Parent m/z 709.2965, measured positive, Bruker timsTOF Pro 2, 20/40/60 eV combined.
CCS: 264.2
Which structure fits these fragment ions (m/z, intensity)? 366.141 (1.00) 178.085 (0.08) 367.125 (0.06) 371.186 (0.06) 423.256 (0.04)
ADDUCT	[2M+Na]+
FORMULA	C18H21N3O4
SMILES	n1(-c2ccc(C(=O)N(CCC(=O)O)C3CCOCC3)cc2)cccn1
